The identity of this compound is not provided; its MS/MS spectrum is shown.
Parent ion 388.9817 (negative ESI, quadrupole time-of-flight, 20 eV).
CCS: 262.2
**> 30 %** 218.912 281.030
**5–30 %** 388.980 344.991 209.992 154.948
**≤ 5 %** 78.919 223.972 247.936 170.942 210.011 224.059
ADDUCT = [M-H]-
FORMULA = C13H15BrN2O5S
GROUPS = carboxylic acid; amide; sulfonamide; benzene ring; aryl bromide
SMILES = CN(CC(=O)NC1CC1)S(=O)(=O)c1cc(Br)cc(C(=O)O)c1
